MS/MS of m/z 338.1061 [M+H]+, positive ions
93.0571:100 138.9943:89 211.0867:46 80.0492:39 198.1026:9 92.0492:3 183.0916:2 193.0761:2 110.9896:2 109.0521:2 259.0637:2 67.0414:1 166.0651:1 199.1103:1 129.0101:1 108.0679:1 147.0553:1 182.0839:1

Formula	C19H16ClN3O
Groups	amide, aniline nitrogen, benzene ring, pyridine, aryl chloride
Name	2-chloro-N-{3-[(4-pyridinylmethyl)amino]phenyl}benzamide
Smiles	c1(C(=O)Nc2cccc(NCc3ccncc3)c2)ccccc1Cl
Instrument	Orbitrap ID-X
Collision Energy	NCE 60
